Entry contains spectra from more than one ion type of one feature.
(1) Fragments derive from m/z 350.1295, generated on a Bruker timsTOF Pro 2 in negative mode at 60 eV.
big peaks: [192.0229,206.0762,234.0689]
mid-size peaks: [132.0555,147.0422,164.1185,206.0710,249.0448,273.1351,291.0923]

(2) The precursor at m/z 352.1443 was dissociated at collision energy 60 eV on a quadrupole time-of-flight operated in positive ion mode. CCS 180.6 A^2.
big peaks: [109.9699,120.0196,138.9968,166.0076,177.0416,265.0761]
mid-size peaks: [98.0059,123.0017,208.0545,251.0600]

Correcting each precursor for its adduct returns 351.1368 from 350.1295 as [M-H]-, 351.1370 from 352.1443 as [M+H]+.
So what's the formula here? C15H21N5O3S. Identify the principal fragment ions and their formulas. from the [M-H]- precursor, 291.0923 C13H15N4O2S-; 249.0448 C10H9N4O2S-. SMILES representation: CCCn1c(=O)n(C)c(=O)c2c(SCC(N)=O)nc(C(C)C)nc21.
